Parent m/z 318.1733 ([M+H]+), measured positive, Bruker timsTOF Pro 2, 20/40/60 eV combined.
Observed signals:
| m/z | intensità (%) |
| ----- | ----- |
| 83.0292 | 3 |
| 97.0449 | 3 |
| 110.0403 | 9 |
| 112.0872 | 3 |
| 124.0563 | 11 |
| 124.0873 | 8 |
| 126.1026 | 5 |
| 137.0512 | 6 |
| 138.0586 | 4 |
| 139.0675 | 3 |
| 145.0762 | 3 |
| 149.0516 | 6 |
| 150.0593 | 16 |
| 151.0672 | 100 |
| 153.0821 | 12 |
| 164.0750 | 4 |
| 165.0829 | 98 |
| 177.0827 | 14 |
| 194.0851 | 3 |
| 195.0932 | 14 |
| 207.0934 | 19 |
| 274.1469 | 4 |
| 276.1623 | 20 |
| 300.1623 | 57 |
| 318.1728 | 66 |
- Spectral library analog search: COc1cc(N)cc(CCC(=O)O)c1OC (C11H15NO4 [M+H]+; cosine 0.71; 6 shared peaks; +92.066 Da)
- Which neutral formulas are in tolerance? C16H20FN5O (+2.6 ppm), C12H25F2NO6 (+3.2 ppm), C11H26F2N3O3P (-6.2 ppm); 22 CHNOPSFCl formulas within 10 ppm
- Elemental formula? C16H20FN5O
- Can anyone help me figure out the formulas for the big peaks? 300.1623 C16H19FN5+, 276.1623 C14H19FN5+, 207.0934 C11H12FN2O+, 165.0829 C9H10FN2+, 151.0672 C8H8FN2+
- What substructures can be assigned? lactam, aniline nitrogen, benzene ring, aryl fluoride
- Assigned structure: C(C)(C)c1nc(CN2CCC(=O)N(C)c3cc(F)ccc32)n[nH]1
